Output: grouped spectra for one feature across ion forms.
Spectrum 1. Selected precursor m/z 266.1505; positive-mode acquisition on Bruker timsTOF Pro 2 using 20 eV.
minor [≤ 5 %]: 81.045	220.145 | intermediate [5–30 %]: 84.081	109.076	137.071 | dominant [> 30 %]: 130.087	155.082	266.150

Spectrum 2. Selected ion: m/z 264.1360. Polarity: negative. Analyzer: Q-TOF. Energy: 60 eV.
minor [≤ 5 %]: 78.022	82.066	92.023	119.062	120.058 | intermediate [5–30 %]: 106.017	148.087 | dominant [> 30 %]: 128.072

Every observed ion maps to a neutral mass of 265.1432 from 266.1505 as [M+H]+; 265.1433 from 264.1360 as [M-H]-.
{"formula": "C13H19N3O3", "fragments": "from the [M-H]- precursor, 148.087 C8H10N3-, 128.072 C6H10NO2-, 120.058 C6H6N3-, 106.017 C5H2N2O-", "smiles": "CCn1cc(CC(=O)N2CCCCC2C(=O)O)cn1"}
